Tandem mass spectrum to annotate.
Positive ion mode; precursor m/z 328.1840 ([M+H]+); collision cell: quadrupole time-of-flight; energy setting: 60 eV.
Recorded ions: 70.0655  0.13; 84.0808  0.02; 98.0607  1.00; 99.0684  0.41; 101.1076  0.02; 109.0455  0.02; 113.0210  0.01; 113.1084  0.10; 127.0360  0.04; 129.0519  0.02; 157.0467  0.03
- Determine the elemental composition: C16H23F2N3O2
- Putative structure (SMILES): CC(Oc1ccc(F)c(F)c1)C(=O)NCCN1CCN(C)CC1
